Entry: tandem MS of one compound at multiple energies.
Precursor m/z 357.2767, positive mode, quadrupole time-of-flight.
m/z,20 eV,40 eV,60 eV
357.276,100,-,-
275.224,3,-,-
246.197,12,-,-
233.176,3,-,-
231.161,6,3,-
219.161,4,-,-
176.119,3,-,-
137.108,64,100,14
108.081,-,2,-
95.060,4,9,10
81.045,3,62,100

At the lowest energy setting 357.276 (C20H33N6+) is the base peak; at the highest, 81.045 (C4H5N2+) is.
1. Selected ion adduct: [M+H]+
2. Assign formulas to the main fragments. 246.197 C15H24N3+, 137.108 C8H13N2+, 81.045 C4H5N2+
3. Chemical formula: C20H32N6
4. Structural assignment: CC(C)Cn1cc(CN(Cc2nccn2C)C2CC23CCNCC3)cn1
